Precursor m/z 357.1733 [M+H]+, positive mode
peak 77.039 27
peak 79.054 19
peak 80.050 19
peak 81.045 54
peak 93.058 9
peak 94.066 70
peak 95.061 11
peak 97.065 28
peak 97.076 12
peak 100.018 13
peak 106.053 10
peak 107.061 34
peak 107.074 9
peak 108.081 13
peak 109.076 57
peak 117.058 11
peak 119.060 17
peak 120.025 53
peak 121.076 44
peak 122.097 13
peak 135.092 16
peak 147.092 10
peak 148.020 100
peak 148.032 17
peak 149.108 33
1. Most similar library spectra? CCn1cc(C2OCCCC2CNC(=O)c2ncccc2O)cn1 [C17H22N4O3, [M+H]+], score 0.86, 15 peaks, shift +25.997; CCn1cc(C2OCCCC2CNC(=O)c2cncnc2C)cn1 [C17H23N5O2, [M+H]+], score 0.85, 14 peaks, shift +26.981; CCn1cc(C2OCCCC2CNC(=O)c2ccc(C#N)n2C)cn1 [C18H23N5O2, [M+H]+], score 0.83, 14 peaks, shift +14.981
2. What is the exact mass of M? 356.1649
3. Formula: C19H21FN4O2
4. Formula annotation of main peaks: 148.020 C8H3FNO+; 109.076 C6H9N2+; 94.066 C6H8N+
5. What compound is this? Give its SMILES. CCn1cc(C2OCCCC2CNC(=O)c2ccc(F)c(C#N)c2)cn1
6. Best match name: 3-cyano-N-{[(2R,3S)-2-(1-ethyl-1H-pyrazol-4-yl)oxan-3-yl]methyl}-4-fluorobenzamide
7. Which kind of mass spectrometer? Bruker timsTOF Pro 2
8. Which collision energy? 60 eV
9. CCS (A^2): 194.2
